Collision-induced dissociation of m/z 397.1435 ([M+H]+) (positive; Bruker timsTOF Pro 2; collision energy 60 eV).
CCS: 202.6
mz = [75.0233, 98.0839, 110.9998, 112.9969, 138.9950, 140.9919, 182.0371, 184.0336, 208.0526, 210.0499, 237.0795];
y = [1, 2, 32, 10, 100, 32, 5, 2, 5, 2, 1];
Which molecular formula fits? C21H21ClN4O2
Write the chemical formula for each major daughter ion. 208.0526 C11H11ClNO+, 182.0371 C9H9ClNO+, 138.9950 C7H4ClO+, 110.9998 C6H4Cl+
Substructures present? amide, tertiary amine, benzene ring, piperazine, aryl chloride
Proposed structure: Cc1ccccc1-c1nnc(CN2CCN(C(=O)c3cccc(Cl)c3)CC2)o1
